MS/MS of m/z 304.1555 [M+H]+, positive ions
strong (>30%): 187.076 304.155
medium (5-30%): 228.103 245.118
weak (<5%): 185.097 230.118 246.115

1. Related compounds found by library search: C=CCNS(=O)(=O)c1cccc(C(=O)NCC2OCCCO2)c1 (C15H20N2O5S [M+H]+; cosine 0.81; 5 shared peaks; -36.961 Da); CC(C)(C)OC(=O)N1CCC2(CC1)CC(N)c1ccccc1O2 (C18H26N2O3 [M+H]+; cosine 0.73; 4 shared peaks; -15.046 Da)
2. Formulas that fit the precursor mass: C9H23ClFN5O3 (+2.9 ppm), C17H21NO4 (+3.8 ppm), C12H21F4NO3 (+8.1 ppm); 24 CHNOPSFCl formulas within 10 ppm
3. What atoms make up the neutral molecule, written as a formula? C17H21NO4
4. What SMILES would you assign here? Cc1ccc(C)c2c(C)c(C(=O)NCC3OCCCO3)oc12
5. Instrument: Bruker timsTOF Pro 2
6. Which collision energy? 20 eV
7. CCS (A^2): 172.8
